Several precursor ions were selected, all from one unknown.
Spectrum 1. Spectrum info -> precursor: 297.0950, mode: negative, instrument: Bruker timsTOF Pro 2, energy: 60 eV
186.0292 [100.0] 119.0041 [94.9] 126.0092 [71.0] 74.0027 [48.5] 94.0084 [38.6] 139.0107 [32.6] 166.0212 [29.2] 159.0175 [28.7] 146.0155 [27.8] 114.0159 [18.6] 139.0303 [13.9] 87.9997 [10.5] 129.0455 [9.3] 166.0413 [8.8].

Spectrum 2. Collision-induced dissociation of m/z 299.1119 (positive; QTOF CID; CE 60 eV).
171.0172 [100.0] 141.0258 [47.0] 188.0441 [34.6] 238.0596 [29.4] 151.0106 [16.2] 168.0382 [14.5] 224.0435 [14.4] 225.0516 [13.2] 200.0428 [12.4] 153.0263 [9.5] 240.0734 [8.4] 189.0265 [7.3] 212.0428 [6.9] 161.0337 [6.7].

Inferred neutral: 298.1023 from 297.0950 as [M-H]-; 298.1046 from 299.1119 as [M+H]+
From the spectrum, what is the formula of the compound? C13H13F3N4O. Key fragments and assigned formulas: from the [M-H]- precursor, 166.0212 C7H2F2N3-, 159.0175 C6H2F3N2-, 146.0155 C7HFN3-, 139.0303 C9H3N2-, 139.0107 C6HF2N2-. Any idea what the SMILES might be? CC1NC(=O)CCC1Nc1ccc(C(F)(F)F)c(C#N)n1.
